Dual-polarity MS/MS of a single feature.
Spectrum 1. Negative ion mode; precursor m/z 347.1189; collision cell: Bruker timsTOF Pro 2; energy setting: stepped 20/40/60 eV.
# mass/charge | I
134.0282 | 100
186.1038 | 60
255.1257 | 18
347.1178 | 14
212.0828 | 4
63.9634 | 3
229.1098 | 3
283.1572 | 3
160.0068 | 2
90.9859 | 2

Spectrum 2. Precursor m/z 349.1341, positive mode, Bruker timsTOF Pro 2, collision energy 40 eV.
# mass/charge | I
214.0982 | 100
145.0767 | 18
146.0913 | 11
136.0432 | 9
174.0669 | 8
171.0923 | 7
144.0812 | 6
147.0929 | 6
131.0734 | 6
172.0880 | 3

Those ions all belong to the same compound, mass 348.1262 from 347.1189 as [M-H]-, 348.1268 from 349.1341 as [M+H]+.
formula	C16H20N4O3S
fragments	from the [M-H]- precursor, 255.1257 C14H15N4O-; 212.0828 C12H10N3O-; 186.1038 C11H12N3-; 134.0282 C4H8NO2S-; 63.9634 O2S-
smiles	Cc1ccc(-n2nc(NC(=O)N3CCS(=O)(=O)CC3)cc2C)cc1
